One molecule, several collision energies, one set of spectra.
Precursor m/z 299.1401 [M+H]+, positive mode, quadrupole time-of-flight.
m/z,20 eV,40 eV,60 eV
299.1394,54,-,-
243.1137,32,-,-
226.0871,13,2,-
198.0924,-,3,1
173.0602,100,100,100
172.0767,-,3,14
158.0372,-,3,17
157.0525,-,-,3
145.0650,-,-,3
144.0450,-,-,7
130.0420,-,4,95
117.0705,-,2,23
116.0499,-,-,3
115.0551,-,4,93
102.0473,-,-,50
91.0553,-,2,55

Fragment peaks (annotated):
243.1137 C14H15N2O2+, 173.0602 C11H9O2+, 172.0767 C11H10NO+, 158.0372 C10H6O2+, 130.0420 C9H6O+, 117.0705 C9H9+, 115.0551 C9H7+, 102.0473 C8H6+
Formula:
C17H18N2O3
What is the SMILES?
CCc1ccc2occ(C(=O)NCc3cnc(CC)o3)c2c1
